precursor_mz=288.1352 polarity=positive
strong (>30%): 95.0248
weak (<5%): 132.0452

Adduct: [M+H]+
Formula: C15H17N3O3
Fragments: 95.0248 C4H3N2O+
Rdbe: 9
Groups: carboxylic acid; amide; benzene ring; pyrazole
Smiles: CC(C)n1ccc(C(=O)Nc2ccccc2CC(=O)O)n1
Name: 2-{2-[1-(propan-2-yl)-1H-pyrazole-3-amido]phenyl}acetic acid
Instrument: Bruker timsTOF Pro 2
Collision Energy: 60 eV
